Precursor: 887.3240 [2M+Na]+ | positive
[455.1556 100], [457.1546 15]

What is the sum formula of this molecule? C21H28N4O2S2
Instrument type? Bruker timsTOF Pro 2
CE: 40 eV
Collision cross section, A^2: 286.8
